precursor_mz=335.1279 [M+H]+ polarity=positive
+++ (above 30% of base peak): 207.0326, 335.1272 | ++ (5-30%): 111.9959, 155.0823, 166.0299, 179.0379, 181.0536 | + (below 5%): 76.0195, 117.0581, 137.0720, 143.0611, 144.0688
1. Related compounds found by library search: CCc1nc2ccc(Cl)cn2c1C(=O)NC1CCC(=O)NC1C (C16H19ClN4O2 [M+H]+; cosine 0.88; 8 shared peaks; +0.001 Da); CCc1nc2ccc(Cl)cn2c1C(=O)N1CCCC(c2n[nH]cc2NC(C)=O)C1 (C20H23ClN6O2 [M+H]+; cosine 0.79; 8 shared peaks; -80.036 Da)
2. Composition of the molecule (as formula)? C16H19ClN4O2
3. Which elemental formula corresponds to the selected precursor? C16H20ClN4O2+
4. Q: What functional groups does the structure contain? amide, lactam, pyridine, imidazole, aryl chloride
5. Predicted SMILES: CCc1nc2ccc(Cl)cn2c1C(=O)NCC1CCCC(=O)N1
6. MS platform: Bruker timsTOF Pro 2
7. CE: stepped 20/40/60 eV
8. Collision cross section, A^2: 177.0
